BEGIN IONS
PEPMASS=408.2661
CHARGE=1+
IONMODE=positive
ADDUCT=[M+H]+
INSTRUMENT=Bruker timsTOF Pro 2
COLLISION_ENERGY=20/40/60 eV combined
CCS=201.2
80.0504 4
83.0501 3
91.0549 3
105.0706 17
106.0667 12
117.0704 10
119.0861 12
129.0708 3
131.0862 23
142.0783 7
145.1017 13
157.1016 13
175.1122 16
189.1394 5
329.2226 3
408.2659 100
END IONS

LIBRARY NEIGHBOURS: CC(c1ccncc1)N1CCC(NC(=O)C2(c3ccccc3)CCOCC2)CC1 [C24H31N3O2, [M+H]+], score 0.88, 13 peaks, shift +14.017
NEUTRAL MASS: 407.2573
FORMULA: C25H33N3O2
FRAGMENTS: 175.1122 C12H15O+; 157.1016 C12H13+; 145.1017 C11H13+; 131.0862 C10H11+; 105.0706 C8H9+
SMILES: Cc1ccccc1C1(C(=O)NC2CCN(C(C)c3ccncc3)CC2)CCOCC1
